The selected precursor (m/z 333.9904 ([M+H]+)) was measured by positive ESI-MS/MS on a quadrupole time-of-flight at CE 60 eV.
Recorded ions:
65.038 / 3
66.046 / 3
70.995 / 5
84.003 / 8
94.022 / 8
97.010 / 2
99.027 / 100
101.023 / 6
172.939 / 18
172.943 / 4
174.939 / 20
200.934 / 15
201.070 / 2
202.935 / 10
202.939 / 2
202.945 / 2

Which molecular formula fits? C12H13BrFNO2S
Inferred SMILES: O=C(NCC1(O)CCSC1)c1cc(Br)ccc1F
Identity: 5-bromo-2-fluoro-N-[(3-hydroxythiolan-3-yl)methyl]benzamide
